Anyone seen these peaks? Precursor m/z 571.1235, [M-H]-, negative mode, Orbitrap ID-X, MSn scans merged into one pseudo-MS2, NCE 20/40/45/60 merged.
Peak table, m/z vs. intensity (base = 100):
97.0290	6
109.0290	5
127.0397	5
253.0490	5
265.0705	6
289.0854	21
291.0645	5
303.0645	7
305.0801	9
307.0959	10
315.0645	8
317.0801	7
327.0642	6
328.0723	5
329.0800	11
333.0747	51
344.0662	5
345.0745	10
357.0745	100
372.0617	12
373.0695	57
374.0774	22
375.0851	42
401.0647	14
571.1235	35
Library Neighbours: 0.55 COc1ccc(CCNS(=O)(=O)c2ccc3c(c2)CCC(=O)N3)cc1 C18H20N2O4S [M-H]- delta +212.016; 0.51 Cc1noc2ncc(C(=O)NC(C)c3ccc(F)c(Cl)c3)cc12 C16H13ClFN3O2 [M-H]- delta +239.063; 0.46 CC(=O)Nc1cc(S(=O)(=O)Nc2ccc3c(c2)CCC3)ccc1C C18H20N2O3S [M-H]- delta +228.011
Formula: C31H24O11
Fragments: 375.0851 C22H15O6-; 374.0774 C22H14O6-; 373.0695 C22H13O6-; 357.0745 C22H13O5-; 333.0747 C20H13O5-
Name: Xanthoquinodin A1
Smiles: COC(=O)C12Oc3cc4c(c(O)c3C(O)=C1C(=O)CCC2O)C1C=CC2(C4)C(=O)c3cc(C)cc(O)c3C(O)=C2C1=O
